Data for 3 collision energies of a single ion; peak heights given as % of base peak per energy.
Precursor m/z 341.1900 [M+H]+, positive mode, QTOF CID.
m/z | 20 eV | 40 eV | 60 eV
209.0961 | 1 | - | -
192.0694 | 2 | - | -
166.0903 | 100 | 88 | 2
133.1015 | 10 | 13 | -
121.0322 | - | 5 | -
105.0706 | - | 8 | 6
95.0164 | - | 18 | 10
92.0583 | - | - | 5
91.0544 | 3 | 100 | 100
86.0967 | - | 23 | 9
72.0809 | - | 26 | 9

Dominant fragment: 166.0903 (C6H16NO2S+) at low energy, 91.0544 (C7H7+) at high energy.
Q: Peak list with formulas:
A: 166.0903 C6H16NO2S+, 133.1015 C10H13+, 95.0164 C2H7O2S+, 91.0544 C7H7+, 86.0967 C5H12N+, 72.0809 C4H10N+
Q: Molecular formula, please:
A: C17H28N2O3S
Q: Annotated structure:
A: CCN(C(=O)NC(c1ccccc1)C(C)C)C(C)CS(C)(=O)=O
Q: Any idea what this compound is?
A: 3-ethyl-3-(1-methanesulfonylpropan-2-yl)-1-(2-methyl-1-phenylpropyl)urea
